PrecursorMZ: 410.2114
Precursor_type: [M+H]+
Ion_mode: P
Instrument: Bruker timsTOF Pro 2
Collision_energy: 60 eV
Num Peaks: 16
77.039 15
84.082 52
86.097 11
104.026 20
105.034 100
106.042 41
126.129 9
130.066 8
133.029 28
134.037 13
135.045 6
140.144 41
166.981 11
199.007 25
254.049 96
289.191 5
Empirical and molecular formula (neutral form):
C20H31N3O4S
Which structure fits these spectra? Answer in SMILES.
c1cc(C(=O)NCC2CCCN2CC(C)C)cc(S(=O)(=O)NC2CC2)c1OC
